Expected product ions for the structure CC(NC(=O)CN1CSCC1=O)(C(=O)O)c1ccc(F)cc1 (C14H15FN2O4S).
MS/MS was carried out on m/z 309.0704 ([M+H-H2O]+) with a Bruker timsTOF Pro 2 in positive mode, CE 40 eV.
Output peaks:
mass	RelativeIntensity	Annotation
138.071	1.00	C8H9FN+
124.077	0.40
88.021	0.39	C3H6NS+
116.020	0.32
193.110	0.31
148.055	0.30	C9H7FN+
32.999	0.04
106.039	0.04
129.010	0.04
CCS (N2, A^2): 167.1
